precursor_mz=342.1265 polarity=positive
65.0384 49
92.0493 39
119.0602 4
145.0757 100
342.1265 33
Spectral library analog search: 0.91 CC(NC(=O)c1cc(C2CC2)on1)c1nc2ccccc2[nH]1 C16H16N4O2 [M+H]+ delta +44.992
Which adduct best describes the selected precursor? [M+H]+
Enter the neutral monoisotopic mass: 341.1198
Candidate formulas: C13H20ClN7S (+0.8 ppm), C10H15N9O5 (-1.1 ppm), C18H19N3O2S (-1.7 ppm), C13H19F4N3OS (+2.1 ppm), C12H21ClF5NO2 (+3.3 ppm); 33 CHNOPSFCl formulas within 5 ppm
MolecularFormula: C18H19N3O2S
Interpret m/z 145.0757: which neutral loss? C9H11NO2S
Propose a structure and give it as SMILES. Cc1ccc(C)c(S(=O)(=O)N2CC(c3nc4ccccc4[nH]3)C2)c1
Instrument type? Orbitrap ID-X, MSn scans merged into one pseudo-MS2
Which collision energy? NCE 20/30/40/60 merged
